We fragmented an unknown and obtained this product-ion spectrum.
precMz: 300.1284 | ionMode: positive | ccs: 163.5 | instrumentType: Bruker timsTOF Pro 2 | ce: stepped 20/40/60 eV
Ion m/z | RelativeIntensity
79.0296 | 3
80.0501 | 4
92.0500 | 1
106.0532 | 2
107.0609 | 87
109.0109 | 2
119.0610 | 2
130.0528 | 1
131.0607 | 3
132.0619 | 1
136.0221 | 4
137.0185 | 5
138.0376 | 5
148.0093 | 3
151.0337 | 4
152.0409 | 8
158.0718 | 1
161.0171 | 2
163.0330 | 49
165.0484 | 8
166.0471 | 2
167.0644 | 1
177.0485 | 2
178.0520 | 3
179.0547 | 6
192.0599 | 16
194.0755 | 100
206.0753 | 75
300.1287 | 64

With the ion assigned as [M+H]+, the free molecule has mass 300.1284 - 1.0073 = 299.1211.
Accurate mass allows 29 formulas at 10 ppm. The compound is C15H17N5S (+2.2 ppm, 10 rings plus double bonds).
MS2 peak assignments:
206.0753 C10H12N3S+, loss of C5H6N2
194.0755 C9H12N3S+, loss of C6H6N2
192.0599 C9H10N3S+, loss of C6H8N2
165.0484 C8H9N2S+, loss of C7H9N3
163.0330 C8H7N2S+, loss of C7H11N3
151.0337 C7H7N2S+, loss of C8H11N3
107.0609 C6H7N2+, loss of C9H11N3S
79.0296 C4H3N2+, loss of C11H15N3S
The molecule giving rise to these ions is Cc1sc2ncnc(N(C)CCc3cnccn3)c2c1C (C15H17N5S).
